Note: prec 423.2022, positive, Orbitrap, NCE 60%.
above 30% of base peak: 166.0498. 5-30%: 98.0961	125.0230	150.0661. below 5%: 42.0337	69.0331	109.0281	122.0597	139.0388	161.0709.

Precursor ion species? [M+H]+. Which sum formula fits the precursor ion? C23H27N4O4+. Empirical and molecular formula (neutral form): C23H26N4O4. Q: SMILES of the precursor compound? COc1cc(=O)n(C)cc1C(=O)N1CCC(Cn2c(C)nc3ccccc3c2=O)CC1.
